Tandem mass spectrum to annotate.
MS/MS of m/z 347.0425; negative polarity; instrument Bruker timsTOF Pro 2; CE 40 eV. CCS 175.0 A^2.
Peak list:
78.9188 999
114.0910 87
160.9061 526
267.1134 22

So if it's [M-H]-, the molecule itself is 347.0425 + 1.0073 = 348.0498 Da.
The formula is C13H21BrN2O2S (-2.7 ppm, RDBE 4).
My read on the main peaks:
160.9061 C4H2BrS-, loss of C9H18N2O2
114.0910 C6H12NO-, loss of C7H8BrNOS
78.9188 Br-, loss of C13H20N2O2S; bromide
The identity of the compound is Brc1ccc(CNC(=O)N(CC(C)(C)O)C(C)C)s1, formula C13H21BrN2O2S.
